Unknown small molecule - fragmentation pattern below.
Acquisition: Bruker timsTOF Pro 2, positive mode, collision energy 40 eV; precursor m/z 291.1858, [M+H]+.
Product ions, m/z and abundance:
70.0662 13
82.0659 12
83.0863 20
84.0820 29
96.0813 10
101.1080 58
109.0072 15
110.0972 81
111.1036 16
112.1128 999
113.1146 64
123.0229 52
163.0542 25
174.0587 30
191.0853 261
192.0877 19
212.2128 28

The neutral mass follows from [M+H]+ as 291.1858 - 1.0073 = 290.1785 Da.
At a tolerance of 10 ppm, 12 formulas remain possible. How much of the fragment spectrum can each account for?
C20H22N2 +0.8 ppm, 68%
C10H20F2N8 +2.2 ppm, 73%
C12H26N4O2S +3.0 ppm, 92%
C17H23FN2O -3.2 ppm, 68%
C14H24F2N2O2 -7.1 ppm, 68%
Only C12H26N4O2S explains m/z 212.2128, assigning it to C12H26N3+; C10H20F2N8 does not.
Chosen: C12H26N4O2S. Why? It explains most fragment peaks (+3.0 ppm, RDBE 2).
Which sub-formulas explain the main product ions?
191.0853 C7H15N2O2S+, loss of C5H12N2
112.1128 C7H14N+, loss of C5H13N3O2S
110.0972 C7H12N+, loss of C5H15N3O2S
101.1080 C5H13N2+, loss of C7H14N2O2S
Which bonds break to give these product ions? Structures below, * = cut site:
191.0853 *CC1(C)CCN(S(N)(=O)=O)CC1
112.1128 *CC1(C)CCN(*)CC1
110.0972 *CC1(C)CCN(*)CC1
101.1080 *N1CCN(C)CC1
Formula C12H26N4O2S - structure CN1CCN(CC2(C)CCN(S(N)(=O)=O)CC2)CC1.
